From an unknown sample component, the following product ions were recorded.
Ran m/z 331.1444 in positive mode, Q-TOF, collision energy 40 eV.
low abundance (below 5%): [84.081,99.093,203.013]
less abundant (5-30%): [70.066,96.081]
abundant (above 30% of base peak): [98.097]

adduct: [M+H]+
precursor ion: C13H23N4O4S+
fragments: 98.097 C6H12N+, 96.081 C6H10N+, 70.066 C4H8N+
formula: C13H22N4O4S
rdbe: 5
smiles: C1C(N(C)S(=O)(=O)c2cn(C)c(=O)n(C)c2=O)CCCN1C
